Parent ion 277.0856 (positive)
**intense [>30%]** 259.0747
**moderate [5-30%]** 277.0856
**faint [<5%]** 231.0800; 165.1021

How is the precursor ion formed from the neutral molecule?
[M+H]+
Neutral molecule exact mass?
276.0780
Formula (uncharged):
C10H16N2O5S
Class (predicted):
Biotin and derivatives
Candidate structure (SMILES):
S1(=O)(=O)CC2NC(=O)NC2C1CCCCC(=O)O
Which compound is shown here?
Biotin sulfone
Instrument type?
Orbitrap ID-X
Collision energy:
NCE 20%
